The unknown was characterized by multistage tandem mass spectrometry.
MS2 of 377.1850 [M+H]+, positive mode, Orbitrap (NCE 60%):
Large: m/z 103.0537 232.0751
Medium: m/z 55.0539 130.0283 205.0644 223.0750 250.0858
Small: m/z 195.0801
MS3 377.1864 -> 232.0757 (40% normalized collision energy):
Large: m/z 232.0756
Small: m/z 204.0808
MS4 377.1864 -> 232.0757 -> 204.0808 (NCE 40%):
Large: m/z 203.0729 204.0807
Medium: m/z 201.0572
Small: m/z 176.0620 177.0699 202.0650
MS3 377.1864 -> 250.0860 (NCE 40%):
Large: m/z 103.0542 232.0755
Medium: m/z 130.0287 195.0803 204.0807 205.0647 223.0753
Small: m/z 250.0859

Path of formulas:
C23H25N2O3+ -(C7H15NO2)-> C16H10NO+ -(CO)-> C15H10N+
C23H25N2O3+ -(C7H13NO)-> C16H12NO2+
What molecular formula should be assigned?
C23H24N2O3
Any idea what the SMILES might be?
O=C(NC1CCCCC1)C(Cc1ccccc1)N1C(=O)c2ccccc2C1=O
